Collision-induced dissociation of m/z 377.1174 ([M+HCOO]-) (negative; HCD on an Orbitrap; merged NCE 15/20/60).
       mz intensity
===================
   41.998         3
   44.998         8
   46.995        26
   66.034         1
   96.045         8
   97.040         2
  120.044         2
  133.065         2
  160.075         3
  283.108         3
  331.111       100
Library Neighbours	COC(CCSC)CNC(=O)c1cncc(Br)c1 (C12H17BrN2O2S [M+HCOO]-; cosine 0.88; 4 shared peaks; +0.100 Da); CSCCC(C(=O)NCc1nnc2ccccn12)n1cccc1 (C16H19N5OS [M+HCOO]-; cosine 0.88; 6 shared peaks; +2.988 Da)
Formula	C17H20N2O3S
Precursor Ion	C18H21N2O5S-
Fragments	331.111 C17H19N2O3S-; 46.995 CH3S-; 41.998 CNO-
Neutral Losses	CH2O2 (formic acid from the adduct) to 331.111
Diagnostic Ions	41.998 = cyanate
Rdbe	9
Smiles	N(Cc1ccco1)C(=O)C(CCSC)NC(=O)c1ccccc1
